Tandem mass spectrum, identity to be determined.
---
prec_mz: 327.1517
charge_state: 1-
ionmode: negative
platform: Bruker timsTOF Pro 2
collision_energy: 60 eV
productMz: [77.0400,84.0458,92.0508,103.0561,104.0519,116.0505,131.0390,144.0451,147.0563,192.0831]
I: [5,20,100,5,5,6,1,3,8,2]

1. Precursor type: [M-H]-
2. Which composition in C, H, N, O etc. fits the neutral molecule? C19H21FN2O2
3. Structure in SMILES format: CC(C)(F)C(=O)NC(Cc1ccccc1)C(=O)Nc1ccccc1
